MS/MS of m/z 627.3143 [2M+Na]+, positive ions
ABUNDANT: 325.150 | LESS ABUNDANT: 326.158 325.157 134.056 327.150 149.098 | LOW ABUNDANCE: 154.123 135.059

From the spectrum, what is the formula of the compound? C17H22N2O3. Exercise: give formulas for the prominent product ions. 149.098 C10H13O+. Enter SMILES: c1(C(C)NC(=O)N(C)Cc2ccco2)cccc(OCC)c1. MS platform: Bruker timsTOF Pro 2. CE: 60 eV. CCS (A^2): 240.2.
